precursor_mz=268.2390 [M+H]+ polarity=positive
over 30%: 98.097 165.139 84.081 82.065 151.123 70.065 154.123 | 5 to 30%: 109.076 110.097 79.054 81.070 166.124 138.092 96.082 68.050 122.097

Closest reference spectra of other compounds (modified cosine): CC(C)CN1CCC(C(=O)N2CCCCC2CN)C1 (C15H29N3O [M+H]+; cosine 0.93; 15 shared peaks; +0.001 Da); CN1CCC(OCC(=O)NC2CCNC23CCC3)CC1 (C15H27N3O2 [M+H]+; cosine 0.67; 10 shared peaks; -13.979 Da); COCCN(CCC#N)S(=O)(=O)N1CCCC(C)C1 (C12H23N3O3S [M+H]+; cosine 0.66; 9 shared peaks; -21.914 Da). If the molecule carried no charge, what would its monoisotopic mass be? 267.2311. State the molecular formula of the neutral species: C15H29N3O. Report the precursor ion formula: C15H30N3O+. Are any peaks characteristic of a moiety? 84.081 = tetrahydropyridinium (piperidine type), 70.065 = pyrrolinium (proline/pyrrolidine immonium). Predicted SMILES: CC(C)CN1CCC(C(=O)NCC2CCCCN2)C1. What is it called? 1-(2-methylpropyl)-N-[(piperidin-2-yl)methyl]pyrrolidine-3-carboxamide. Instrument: Bruker timsTOF Pro 2. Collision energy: 60 eV. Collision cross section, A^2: 172.6.
